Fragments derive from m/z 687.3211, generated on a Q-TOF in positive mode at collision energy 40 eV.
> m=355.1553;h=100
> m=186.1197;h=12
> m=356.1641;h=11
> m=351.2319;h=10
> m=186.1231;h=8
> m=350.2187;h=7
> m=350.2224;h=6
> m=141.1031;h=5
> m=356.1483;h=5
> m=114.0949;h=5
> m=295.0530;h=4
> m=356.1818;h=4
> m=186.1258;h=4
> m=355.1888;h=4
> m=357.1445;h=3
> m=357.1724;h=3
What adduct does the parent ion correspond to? [2M+Na]+
Empirical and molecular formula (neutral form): C17H24N4OS
Formula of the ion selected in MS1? C34H48N8NaO2S2+
Annotation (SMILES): n1(C2CCCC2)nccc1NC(=O)CN(C)Cc1sccc1C
